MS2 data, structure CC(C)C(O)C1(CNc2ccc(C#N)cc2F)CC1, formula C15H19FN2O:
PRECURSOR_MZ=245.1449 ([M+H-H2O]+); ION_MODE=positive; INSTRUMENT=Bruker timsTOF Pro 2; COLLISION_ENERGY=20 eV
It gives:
| m/z | rel. int. |
|---|---|
| 67.0552 | 183 |
| 81.0706 | 139 |
| 109.1016 | 532 |
| 137.0514 | 182 |
| 149.0515 | 656 |
| 175.0674 | 127 |
| 189.0828 | 999 |
| 245.1455 | 397 |
CCS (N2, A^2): 156.6
